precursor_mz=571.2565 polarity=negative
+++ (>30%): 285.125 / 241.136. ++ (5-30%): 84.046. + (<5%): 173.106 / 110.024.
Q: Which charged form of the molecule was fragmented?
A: [2M-H]-
Q: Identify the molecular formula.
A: C16H18N2O3
Q: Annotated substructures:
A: carboxylic acid; amide; benzene ring; indole
Q: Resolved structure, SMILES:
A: Cc1cccc2[nH]cc(CCNC(=O)C3CC3C(=O)O)c12
Q: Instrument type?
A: Bruker timsTOF Pro 2
Q: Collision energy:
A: 20/40/60 eV combined
Q: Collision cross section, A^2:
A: 227.5
